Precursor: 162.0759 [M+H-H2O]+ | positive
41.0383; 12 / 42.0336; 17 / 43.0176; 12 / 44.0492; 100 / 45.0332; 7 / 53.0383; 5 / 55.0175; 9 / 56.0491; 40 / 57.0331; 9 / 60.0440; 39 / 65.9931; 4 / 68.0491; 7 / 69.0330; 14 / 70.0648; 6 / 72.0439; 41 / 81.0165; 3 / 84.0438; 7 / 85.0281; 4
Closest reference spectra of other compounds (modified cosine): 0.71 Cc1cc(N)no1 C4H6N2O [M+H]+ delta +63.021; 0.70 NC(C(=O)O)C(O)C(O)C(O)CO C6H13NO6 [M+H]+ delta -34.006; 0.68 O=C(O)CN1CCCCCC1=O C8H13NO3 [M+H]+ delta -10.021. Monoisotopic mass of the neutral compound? 179.0794. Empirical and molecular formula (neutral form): C6H13NO5. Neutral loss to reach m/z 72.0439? C3H6O3. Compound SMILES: NC(C(O)C=O)C(O)C(O)CO. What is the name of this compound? Kanosamine. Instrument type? Orbitrap ID-X. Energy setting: 60% (normalized).
